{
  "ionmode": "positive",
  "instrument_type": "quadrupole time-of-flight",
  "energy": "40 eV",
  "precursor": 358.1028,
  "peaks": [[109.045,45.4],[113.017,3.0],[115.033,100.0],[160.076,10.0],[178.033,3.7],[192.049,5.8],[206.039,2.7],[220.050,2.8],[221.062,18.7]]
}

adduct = [M+H]+
neutral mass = 357.0947
formula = C18H16FN3O2S
smiles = CCc1nnsc1C(=O)Nc1cccc(OCc2ccc(F)cc2)c1
name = 4-ethyl-N-{3-[(4-fluorophenyl)methoxy]phenyl}-1,2,3-thiadiazole-5-carboxamide
